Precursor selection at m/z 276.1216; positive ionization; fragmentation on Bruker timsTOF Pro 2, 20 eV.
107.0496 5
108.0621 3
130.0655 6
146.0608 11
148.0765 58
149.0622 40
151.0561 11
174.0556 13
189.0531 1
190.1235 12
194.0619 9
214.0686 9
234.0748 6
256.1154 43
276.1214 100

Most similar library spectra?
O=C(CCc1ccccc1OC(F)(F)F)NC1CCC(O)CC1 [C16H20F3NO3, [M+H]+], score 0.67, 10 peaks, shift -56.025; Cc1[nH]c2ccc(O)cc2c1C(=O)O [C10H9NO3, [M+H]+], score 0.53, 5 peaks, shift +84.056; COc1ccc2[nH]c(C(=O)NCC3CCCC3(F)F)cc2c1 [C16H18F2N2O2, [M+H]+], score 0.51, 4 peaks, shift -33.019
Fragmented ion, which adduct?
[M+H]+
Which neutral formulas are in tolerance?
C13H16F3NO2 (+3.7 ppm), C8H17ClF3N5 (+6.8 ppm), C12H18FNO5 (-9.4 ppm); 21 CHNOPSFCl formulas within 10 ppm
Which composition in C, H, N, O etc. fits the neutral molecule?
C13H16F3NO2
List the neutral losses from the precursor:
FH (hydrogen fluoride) to 256.1154; C3H6 (propene) to 234.0748
What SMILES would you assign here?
CC(C)NC(=O)CCc1ccccc1OC(F)(F)F
